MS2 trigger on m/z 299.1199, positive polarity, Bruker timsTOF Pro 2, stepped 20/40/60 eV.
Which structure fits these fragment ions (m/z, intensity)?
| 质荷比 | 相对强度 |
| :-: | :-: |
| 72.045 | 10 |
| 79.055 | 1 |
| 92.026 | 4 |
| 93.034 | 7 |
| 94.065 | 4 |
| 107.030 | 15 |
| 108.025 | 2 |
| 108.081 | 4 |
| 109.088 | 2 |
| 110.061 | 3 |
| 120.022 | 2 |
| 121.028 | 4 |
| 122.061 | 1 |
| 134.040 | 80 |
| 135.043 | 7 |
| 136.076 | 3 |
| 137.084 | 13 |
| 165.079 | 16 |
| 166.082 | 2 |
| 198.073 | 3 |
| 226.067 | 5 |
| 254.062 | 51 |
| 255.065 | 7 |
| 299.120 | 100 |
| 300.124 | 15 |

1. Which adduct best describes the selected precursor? [M+H]+
2. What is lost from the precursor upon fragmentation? C2H7N (dimethylamine or ethylamine) to 254.062
3. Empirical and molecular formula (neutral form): C17H15FN2O2
4. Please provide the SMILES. CN(C)C(=O)c1ccc(OCc2ccc(F)cc2C#N)cc1
